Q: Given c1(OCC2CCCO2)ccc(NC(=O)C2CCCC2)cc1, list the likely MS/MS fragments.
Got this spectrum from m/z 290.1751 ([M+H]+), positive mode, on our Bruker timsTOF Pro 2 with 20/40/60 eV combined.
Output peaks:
67.054 6 C5H7+
69.070 12 C5H9+
85.065 22 C5H9O+
110.060 11 C6H8NO+
120.081 3 C8H10N+
206.118 43 C12H16NO2+
272.165 4 C17H22NO2+
290.176 100 C17H24NO3+
Collision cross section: 177.5
